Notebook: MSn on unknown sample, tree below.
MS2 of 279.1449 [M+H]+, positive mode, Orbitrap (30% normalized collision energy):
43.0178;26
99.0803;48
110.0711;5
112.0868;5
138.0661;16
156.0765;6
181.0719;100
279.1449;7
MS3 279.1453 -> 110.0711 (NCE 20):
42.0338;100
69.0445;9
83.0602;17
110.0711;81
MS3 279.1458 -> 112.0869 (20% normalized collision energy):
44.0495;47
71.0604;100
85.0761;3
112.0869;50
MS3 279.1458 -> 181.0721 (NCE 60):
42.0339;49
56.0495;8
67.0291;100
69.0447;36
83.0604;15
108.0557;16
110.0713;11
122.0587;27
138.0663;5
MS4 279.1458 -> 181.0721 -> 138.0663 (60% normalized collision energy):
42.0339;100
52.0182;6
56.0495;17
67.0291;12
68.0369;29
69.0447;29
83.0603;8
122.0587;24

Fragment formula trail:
C13H19N4O3+ -(C6H10O)-> C7H9N4O2+ -(CHNO)-> C6H8N3O+
What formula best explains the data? C13H18N4O3
Canonical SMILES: CC(=O)CCCCn1c(=O)c2c(ncn2C)n(C)c1=O
Compound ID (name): pentoxifylline
